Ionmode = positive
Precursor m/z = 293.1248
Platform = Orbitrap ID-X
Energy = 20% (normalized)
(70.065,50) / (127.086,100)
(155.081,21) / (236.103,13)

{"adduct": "[M+H]+", "neutral_mass": "292.1172", "formula": "C13H16N4O4", "groups": "amide; primary amine; nitro; benzene ring; pyrrolidine", "smiles": "NCC(=O)N1CCCC1C(=O)Nc1ccc([N+](=O)[O-])cc1"}
